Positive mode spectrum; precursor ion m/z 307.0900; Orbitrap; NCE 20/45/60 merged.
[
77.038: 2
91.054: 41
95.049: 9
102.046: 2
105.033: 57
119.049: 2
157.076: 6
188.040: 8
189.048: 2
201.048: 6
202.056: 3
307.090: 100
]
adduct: [M+H]+
formula: C18H14N2OS
smiles: O=C(CSc1ccc(-c2ccccc2)nn1)c1ccccc1
